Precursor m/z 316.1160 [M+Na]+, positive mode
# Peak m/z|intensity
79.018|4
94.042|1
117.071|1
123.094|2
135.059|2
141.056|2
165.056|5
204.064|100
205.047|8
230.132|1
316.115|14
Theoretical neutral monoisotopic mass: 293.1263. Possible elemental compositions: C15H19NO5 (+1.6 ppm), C13H21F2NO2S (+2.3 ppm), C12H20FNO6 (-2.3 ppm), C10H20ClN5O3 (+4.5 ppm); 22 CHNOPSFCl formulas within 10 ppm. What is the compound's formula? C15H19NO5. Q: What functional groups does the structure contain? carboxylic acid, amide, methoxy, benzene ring. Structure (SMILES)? COc1ccc(C(=O)NC(C)(C(=O)O)C2CC2)c(OC)c1. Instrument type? Bruker timsTOF Pro 2. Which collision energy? stepped 20/40/60 eV. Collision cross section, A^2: 176.7.
